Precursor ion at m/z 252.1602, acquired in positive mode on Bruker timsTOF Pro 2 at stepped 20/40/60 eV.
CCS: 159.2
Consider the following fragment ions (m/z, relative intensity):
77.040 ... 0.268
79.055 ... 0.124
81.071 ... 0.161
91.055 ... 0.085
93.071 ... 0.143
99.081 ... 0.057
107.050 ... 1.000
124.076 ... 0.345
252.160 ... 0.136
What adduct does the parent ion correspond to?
[M+H]+
Based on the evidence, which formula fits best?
C14H21NO3
Annotated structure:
OCCC1(NCc2cccc(O)c2)CCOCC1
Annotated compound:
3-({[4-(2-hydroxyethyl)oxan-4-yl]amino}methyl)phenol
